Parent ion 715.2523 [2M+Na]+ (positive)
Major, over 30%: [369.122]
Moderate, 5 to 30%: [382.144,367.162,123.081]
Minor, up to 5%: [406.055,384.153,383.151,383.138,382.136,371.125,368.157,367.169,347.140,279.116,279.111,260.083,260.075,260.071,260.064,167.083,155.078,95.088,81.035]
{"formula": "C18H19FN2O4", "precursor_ion": "C36H38F2N4NaO8+", "smiles": "O=C(NCCOc1ccc(F)cc1)C1CC(=O)N(Cc2ccco2)C1", "instrument": "Bruker timsTOF Pro 2", "collision_energy": "40 eV", "ccs": "258.2"}
